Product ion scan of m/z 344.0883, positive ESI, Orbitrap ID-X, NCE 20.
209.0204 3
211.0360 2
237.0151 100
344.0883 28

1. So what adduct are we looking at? [M+H]+
2. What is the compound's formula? C17H17N3OS2
3. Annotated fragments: 237.0151 C10H9N2OS2+
4. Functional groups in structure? amide, thioether, benzene ring, thiophene, pyrimidine
5. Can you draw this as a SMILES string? Cc1ccccc1NC(=O)CSc1ncnc2sc(C)c(C)c12
